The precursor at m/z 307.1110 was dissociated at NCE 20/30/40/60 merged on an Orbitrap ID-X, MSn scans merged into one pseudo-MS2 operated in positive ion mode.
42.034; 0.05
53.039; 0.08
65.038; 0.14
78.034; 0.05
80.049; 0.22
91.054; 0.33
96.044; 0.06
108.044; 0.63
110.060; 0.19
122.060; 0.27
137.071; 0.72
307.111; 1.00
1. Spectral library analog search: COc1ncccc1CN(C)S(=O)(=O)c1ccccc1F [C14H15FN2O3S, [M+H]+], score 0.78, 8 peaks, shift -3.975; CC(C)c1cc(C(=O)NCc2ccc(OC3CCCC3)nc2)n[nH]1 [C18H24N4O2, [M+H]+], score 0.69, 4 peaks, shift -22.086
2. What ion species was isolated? [M+H]+
3. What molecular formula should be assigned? C15H18N2O3S
4. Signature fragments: 91.054 = benzyl/tropylium
5. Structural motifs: methoxy; sulfonamide; benzene ring; pyridine
6. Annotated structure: CN(Cc1cccnc1OC)S(=O)(=O)Cc1ccccc1
7. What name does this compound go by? N-[(2-METHOXYPYRIDIN-3-YL)METHYL]-N-METHYL-1-PHENYLMETHANESULFONAMIDE
